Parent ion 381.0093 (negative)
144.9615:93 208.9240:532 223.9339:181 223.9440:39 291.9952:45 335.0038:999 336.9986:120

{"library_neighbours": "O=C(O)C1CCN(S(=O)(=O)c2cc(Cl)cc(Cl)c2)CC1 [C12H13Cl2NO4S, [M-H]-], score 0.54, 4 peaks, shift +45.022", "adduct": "[M+HCOO]-", "neutral_mass": "336.0102", "candidate_formulas": "C12H14Cl2N2O3S (+2.6 ppm), C10H7F3N4O4S (-8.7 ppm), C8H14FO9PS (+9.2 ppm); 122 CHNOPSFCl formulas within 10 ppm", "formula": "C12H14Cl2N2O3S", "precursor_ion": "C13H15Cl2N2O5S-", "fragments": "335.0038 C12H13Cl2N2O3S-; 223.9339 C6H4Cl2NO2S-; 208.9240 C6H3Cl2O2S-", "smiles": "CC1CN(S(=O)(=O)c2ccc(Cl)c(Cl)c2)CC1C(N)=O", "instrument": "Bruker timsTOF Pro 2", "collision_energy": "stepped 20/40/60 eV", "ccs": "176.9"}
